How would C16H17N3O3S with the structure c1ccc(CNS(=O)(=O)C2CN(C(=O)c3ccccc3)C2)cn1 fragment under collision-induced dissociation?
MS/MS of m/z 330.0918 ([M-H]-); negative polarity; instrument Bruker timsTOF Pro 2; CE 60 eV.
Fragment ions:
strong (>30%): 78.035 63.963
medium (5-30%): 77.040 64.973 120.048
